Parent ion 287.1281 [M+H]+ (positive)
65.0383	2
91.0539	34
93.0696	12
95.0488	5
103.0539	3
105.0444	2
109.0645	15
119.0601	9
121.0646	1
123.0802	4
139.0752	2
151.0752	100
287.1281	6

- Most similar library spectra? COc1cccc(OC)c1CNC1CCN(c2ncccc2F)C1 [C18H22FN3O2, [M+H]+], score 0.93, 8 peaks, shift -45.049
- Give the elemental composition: C17H18O4
- Fragment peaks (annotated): 151.0752 C9H11O2+; 123.0802 C8H11O+; 109.0645 C7H9O+; 95.0488 C6H7O+; 93.0696 C7H9+; 91.0539 C7H7+
- Structurally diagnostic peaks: 91.0539 = benzyl/tropylium
- Which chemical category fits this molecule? Linear 1,3-diarylpropanoids
- Substructures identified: ketone, phenol, methoxy, benzene ring
- Give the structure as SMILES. COc1cccc(OC)c1CCC(=O)c1ccc(O)cc1
- Which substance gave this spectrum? Cochinchinenin A
- Instrument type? Orbitrap ID-X
- Energy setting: merged NCE 15/20/60
